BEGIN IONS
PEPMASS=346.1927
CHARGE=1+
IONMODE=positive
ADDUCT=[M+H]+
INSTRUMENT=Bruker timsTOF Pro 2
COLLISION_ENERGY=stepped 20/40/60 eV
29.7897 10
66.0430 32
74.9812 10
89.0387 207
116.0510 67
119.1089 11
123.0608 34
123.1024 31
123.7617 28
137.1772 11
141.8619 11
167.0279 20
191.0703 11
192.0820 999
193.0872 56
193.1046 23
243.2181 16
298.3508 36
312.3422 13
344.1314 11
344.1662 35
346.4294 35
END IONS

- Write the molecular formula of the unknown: C19H24FN3O2
- Structure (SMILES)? O=C1CCC(NC(=O)c2ccc(N3CCCC3)c(F)c2)C(C2CC2)N1
